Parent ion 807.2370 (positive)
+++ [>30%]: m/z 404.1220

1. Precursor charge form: [2M+H]+
2. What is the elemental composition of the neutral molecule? C20H16F3N3O3
3. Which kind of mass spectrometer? Bruker timsTOF Pro 2
4. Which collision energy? 20 eV
5. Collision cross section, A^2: 250.1
